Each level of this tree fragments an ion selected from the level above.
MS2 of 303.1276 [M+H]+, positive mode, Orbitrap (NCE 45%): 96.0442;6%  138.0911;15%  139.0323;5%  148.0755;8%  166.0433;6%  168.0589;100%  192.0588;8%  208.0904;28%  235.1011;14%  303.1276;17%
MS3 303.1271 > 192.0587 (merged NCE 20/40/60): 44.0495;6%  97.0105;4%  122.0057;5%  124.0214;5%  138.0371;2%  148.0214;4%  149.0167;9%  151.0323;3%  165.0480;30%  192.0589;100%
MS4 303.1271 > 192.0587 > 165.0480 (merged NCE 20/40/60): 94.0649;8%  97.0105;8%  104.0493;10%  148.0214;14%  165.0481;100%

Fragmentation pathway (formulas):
C15H19N4OS+ -(C6H9NO)-> C9H10N3S+ -(CHN)-> C8H9N2S+
{"formula": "C15H18N4OS", "smiles": "CSc1nc(C)cc(N2CC(COc3cccnc3)C2)n1"}
